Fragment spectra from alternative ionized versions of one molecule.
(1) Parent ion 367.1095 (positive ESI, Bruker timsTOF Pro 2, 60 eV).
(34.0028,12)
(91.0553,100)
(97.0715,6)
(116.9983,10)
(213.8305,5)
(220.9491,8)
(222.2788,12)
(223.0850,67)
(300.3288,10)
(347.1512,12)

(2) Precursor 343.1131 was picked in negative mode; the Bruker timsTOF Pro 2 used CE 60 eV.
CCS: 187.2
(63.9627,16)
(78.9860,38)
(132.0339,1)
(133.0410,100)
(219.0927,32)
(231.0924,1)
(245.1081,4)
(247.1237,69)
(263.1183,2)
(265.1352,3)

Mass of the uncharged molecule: 344.1203 from 367.1095 as [M+Na]+, 344.1204 from 343.1131 as [M-H]-.
Question: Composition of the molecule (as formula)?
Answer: C18H20N2O3S
Question: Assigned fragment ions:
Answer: from the [M-H]- precursor, 247.1237 C17H15N2-; 219.0927 C15H11N2-; 133.0410 C7H5N2O-; 78.9860 CH3O2S-; 63.9627 O2S-
Question: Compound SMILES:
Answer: CS(=O)(=O)Nc1ccccc1NC(=O)c1ccc2c(c1)CCCC2
